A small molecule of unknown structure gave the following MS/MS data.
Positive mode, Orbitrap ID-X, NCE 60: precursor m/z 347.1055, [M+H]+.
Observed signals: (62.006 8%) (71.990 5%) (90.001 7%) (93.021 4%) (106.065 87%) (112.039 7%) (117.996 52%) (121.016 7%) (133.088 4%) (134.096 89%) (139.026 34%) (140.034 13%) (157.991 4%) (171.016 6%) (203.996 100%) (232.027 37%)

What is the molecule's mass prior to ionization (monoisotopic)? 346.0987. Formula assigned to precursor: C17H19N2O4S+. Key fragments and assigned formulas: 157.991 C5H4NO3S+; 134.096 C9H12N+; 133.088 C9H11N+; 121.016 C6H3NO2+; 106.065 C7H8N+; 93.021 C5H3NO+. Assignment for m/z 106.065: C7H8N+. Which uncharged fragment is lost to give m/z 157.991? C12H15NO. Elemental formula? C17H18N2O4S. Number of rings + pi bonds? 10. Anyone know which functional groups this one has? amide, sulfone, benzene ring, pyridine. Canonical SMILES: c1cccc2c1N(C(=O)c1cc(S(=O)(=O)CC)c[nH]c1=O)CCC2.
